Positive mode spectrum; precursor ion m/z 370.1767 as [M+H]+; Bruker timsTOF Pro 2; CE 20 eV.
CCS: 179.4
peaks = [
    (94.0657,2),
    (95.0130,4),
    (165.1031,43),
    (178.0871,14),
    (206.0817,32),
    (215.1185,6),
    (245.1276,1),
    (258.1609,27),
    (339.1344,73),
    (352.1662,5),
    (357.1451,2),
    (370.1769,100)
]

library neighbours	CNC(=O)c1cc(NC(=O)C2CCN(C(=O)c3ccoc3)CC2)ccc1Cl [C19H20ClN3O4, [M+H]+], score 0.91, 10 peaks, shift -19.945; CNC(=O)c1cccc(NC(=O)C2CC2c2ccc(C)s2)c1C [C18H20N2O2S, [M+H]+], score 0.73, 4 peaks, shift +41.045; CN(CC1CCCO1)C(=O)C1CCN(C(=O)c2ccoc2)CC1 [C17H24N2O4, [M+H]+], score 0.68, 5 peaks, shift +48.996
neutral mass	369.1689
formula	C20H23N3O4
neutral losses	H2O (water) to 352.1662, CH5N (methylamine) to 339.1344
smiles	c1cc(C)c(NC(=O)C2CCN(C(=O)c3ccoc3)CC2)cc1C(=O)NC
